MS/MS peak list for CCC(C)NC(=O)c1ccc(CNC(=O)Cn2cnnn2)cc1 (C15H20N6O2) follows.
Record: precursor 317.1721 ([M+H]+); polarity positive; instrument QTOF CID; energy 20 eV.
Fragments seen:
[317.1726, 29] = C15H21N6O2+,[289.1675, 4],[244.0832, 57] = C11H10N5O2+,[216.0775, 100],[199.0509, 6],[190.1233, 64] = C12H16NO+,[189.0648, 4] = C10H9N2O2+,[188.0829, 5],[172.1126, 4] = C12H14N+,[162.1283, 11] = C11H16N+,[134.0604, 24] = C8H8NO+,[132.0448, 3] = C8H6NO+,[106.0659, 4] = C7H8N+,[105.0704, 5],[91.0548, 13] = C7H7+,[72.0811, 3] = C4H10N+
CCS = 170.0
